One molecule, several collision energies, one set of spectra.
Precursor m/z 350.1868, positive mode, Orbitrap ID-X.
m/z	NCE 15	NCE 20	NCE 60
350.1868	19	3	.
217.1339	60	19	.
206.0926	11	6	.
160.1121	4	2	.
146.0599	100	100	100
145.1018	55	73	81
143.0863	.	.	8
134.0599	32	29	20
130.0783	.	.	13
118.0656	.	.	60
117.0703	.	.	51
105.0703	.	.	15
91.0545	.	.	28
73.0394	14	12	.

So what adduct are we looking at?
[M+H]+
Major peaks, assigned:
217.1339 C13H17N2O+; 206.0926 C10H12N3O2+; 146.0599 C9H8NO+; 145.1018 C11H13+; 134.0599 C8H8NO+; 130.0783 C10H10+; 118.0656 C8H8N+; 117.0703 C9H9+
Candidate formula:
C21H23N3O2
Report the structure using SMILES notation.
O=C1Cc2cc(CNC(=O)NC3CCCCc4ccccc43)ccc2N1
